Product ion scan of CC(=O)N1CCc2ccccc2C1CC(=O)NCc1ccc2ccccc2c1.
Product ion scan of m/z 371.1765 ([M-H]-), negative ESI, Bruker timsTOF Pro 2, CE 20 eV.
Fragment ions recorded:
m/e | I % | Ion
:--- | :--- | :---
155.0844 | 3 | C7H11N2O2-
155.0880 | 2 | 
188.1086 | 26 | C12H14NO-
198.0921 | 48 | C13H12NO-
312.1377 | 14 | C22H18NO-
329.1660 | 100 | C22H21N2O-
371.1764 | 83 | C24H23N2O2-
Collision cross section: 197.7
